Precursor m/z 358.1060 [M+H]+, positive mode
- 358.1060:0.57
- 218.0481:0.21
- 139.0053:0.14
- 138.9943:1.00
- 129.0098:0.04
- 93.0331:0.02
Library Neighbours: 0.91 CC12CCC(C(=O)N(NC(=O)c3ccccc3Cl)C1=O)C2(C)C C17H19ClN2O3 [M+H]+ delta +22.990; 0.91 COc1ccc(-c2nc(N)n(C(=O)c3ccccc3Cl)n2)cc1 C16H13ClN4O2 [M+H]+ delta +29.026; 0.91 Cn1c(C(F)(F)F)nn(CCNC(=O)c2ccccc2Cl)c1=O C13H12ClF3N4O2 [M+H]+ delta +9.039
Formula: C17H16ClN5O2
Smiles: Cc1cc(NC(=O)c2ccccc2Cl)n(-c2nc(=O)c(C)c(C)[nH]2)n1
Instrument: Orbitrap ID-X
Collision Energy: stepped or merged NCE 20/30/60
